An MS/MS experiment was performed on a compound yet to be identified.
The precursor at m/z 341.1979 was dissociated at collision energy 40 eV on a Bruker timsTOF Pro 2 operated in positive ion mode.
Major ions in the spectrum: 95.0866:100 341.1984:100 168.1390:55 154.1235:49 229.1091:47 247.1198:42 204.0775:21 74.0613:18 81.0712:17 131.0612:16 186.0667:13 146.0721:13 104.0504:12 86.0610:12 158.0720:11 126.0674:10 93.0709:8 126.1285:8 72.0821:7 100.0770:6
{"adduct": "[M+H]+", "formula": "C19H24N4O2", "smiles": "O=C(Cn1cnc(-c2ccccc2)n1)N1CCOCC2(CCCC2)C1"}
